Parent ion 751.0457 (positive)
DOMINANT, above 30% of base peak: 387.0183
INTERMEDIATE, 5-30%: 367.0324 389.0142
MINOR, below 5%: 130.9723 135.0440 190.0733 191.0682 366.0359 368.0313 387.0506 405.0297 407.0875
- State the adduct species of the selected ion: [2M+Na]+
- Predicted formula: C16H13ClN2O4S
- SMILES: COc1ccc(-c2nc(CS(=O)(=O)c3cccc(Cl)c3)no2)cc1
- What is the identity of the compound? 3-[(3-chlorobenzenesulfonyl)methyl]-5-(4-methoxyphenyl)-1,2,4-oxadiazole
- MS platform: Bruker timsTOF Pro 2
- Which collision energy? 60 eV
- Collision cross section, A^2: 258.9
